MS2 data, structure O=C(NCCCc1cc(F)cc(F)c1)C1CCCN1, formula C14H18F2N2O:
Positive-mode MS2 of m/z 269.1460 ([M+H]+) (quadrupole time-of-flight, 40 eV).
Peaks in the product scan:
mz: 127.0355, 70.0651
RA: 7, 100
ann: C7H5F2+, C4H8N+
CCS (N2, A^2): 157.9
